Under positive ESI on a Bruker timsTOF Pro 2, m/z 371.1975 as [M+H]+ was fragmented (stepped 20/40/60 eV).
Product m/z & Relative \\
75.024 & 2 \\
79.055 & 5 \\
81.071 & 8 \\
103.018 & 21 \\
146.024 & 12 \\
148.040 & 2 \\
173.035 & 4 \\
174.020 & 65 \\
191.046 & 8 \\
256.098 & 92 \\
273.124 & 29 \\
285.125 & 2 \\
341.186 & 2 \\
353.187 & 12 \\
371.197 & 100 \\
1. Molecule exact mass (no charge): 370.1893
2. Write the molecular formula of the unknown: C21H26N2O4
3. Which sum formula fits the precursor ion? C21H27N2O4+
4. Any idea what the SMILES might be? O=C(NCCC1CCCO1)c1ccc2c(c1)C(=O)N(C1CCCCC1)C2=O
